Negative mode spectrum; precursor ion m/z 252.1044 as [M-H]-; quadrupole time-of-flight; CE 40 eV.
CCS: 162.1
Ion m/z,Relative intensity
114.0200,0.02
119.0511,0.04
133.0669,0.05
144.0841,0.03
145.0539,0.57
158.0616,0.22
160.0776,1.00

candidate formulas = C13H16FNO3 (+1.0 ppm), C13H19NO2S (-7.8 ppm), C11H13F2N5 (-8.8 ppm); 15 CHNOPSFCl formulas within 10 ppm
formula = C13H16FNO3
fragments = 158.0616 C10H8NO-
name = (2S)-2-[2-(2-fluorophenyl)-2-methylpropanamido]propanoic acid
smiles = CC(NC(=O)C(C)(C)c1ccccc1F)C(=O)O
